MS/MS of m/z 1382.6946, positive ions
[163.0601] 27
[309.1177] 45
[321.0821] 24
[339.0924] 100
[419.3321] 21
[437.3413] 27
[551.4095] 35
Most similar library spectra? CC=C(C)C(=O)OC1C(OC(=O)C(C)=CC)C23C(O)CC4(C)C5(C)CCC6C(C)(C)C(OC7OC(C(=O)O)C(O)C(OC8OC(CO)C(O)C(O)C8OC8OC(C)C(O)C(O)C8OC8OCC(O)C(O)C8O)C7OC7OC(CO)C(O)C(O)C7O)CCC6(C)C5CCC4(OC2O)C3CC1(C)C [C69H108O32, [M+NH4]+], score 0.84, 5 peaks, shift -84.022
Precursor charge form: [M+NH4]+
Composition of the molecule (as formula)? C65H104O30
State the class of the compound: Prenol lipids / Terpene glycosides
Groups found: carboxylic acid; ester; alcohol; glycoside
Deduced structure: CCCC=CC(=O)OC1CC(C)(C)CC2C13C(O)CC1(C)C4(C)CCC5C(C)(C)C(OC6OC(C(=O)O)C(O)C(OC7OC(CO)C(O)C(O)C7OC7OC(C)C(O)C(O)C7OC7OCC(O)(CO)C7O)C6OC6OC(CO)C(O)C(O)C6O)CCC5(C)C4CCC21OC3O
Instrument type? Orbitrap ID-X
CE: NCE 15%
